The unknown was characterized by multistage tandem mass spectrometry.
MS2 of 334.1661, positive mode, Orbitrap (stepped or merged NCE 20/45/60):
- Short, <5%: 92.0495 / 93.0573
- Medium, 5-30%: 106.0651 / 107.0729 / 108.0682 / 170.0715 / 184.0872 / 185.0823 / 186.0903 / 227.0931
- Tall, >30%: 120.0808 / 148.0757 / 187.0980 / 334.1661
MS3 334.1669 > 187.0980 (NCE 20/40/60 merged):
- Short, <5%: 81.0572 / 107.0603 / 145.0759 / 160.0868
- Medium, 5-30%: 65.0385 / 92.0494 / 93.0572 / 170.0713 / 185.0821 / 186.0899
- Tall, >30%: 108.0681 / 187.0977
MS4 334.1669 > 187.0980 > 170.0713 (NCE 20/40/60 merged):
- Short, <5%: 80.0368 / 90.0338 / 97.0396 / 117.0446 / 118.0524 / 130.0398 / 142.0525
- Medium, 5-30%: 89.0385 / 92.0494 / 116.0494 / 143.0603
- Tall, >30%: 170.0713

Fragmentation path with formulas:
C19H20N5O+ -(C9H9NO)-> C10H11N4+ -(H3N)-> C10H8N3+
What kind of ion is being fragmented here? [M+H]+
What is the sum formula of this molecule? C19H19N5O
Enter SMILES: C(=O)(CCc1cncc(C)c1)Nc1ccc(Nc2ncccn2)cc1
